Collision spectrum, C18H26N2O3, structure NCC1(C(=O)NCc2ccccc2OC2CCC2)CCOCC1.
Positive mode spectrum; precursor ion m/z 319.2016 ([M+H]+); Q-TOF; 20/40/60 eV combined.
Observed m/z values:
<peaks>
161.0967, 1.00
319.2024, 0.35
133.0652, 0.31
107.0497, 0.31
91.0548, 0.30
119.0496, 0.28
105.0704, 0.19
142.0864, 0.10
</peaks>
